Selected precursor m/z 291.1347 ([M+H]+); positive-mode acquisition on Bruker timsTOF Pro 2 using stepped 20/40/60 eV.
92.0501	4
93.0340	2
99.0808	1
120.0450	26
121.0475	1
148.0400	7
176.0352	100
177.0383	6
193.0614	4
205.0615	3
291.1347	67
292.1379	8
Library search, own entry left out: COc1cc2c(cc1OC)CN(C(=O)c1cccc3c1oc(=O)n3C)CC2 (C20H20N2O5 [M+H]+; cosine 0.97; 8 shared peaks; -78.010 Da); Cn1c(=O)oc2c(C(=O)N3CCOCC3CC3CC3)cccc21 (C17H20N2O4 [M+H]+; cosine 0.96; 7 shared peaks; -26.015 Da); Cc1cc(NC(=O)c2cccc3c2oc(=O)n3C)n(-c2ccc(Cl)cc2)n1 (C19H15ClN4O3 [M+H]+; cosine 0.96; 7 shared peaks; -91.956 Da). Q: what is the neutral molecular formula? C15H18N2O4. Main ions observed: 176.0352 C9H6NO3+, 148.0400 C8H6NO2+, 120.0450 C7H6NO+. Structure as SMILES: n1(C)c(=O)oc2c(C(=O)NCC3CCCOC3)cccc21.
